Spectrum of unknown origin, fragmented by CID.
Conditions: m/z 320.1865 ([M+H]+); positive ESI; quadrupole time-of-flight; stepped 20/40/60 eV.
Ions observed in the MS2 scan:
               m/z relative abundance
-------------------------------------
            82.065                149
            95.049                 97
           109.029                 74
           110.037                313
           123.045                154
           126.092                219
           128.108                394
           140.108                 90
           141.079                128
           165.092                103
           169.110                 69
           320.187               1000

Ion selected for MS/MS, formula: C18H26NO4+. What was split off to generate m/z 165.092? C8H13NO2. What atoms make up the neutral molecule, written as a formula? C18H25NO4. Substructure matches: amide, benzene ring, pyrrolidine. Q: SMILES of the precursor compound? CCCOc1ccc(OCC(=O)N2CCC3(CCOC3)C2)cc1.
